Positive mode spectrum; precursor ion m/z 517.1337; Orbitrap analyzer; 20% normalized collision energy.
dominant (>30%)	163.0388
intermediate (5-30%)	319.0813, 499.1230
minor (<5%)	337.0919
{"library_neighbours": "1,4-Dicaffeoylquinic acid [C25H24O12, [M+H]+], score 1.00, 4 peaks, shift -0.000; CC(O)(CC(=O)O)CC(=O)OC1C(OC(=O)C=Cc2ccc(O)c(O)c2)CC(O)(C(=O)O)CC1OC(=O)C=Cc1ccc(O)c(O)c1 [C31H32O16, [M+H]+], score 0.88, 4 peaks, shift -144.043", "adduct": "[M+H]+", "candidate_formulas": "C25H24O12 (-0.7 ppm), C18H21FN6O11 (+2.3 ppm), C20H26FN4O7PS (+3.9 ppm), C17H28ClF2N6O4PS (-4.4 ppm), C17H25FN2O15 (+4.9 ppm); 287 CHNOPSFCl formulas within 5 ppm", "formula": "C25H24O12", "fragments": "499.1230 C25H23O11+; 319.0813 C16H15O7+; 163.0388 C9H7O3+", "rdbe": "14", "class": "Organic oxygen compounds > Organooxygen compounds > Alcohols and polyols", "np_class": "Shikimates and Phenylpropanoids > Phenylpropanoids (C6-C3)", "smiles": "O=C(C=Cc1ccc(O)c(O)c1)OC1CC(O)(C(=O)O)CC(OC(=O)C=Cc2ccc(O)c(O)c2)C1O", "name": "Dicaffeoylquinic acid"}
